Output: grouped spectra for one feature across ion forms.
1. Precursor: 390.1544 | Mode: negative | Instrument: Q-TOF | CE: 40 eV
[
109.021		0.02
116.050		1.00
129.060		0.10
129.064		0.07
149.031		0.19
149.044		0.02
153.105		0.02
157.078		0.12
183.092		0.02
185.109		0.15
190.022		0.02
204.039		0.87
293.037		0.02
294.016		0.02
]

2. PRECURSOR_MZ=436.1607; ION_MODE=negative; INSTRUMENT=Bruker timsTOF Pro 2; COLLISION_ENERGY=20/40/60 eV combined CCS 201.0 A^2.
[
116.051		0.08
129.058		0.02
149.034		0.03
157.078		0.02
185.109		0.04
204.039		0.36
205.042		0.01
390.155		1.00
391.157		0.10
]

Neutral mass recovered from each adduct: 391.1617 from 390.1544 as [M-H]-, 391.1625 from 436.1607 as [M+HCOO]-.
- Elemental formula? C19H20F3N5O
- Which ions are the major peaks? from the [M-H]- precursor, 204.039 C7H5F3N3O-; 185.109 C12H13N2-; 116.050 C8H6N-
- Connectivity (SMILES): Cn1cc(CNC(=O)N2CCCn3c(cc4ccccc43)C2)c(C(F)(F)F)n1
